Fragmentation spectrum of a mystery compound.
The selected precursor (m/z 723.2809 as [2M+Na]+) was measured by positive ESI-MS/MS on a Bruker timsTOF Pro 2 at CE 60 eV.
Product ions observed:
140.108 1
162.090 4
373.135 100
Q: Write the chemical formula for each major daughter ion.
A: 162.090 C8H13NNaO+
Q: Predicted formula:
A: C15H21F3N2O4
Q: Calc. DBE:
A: 5
Q: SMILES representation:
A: O=C(O)CCC1CCCCN1C(=O)C1CC(=O)N(CC(F)(F)F)C1
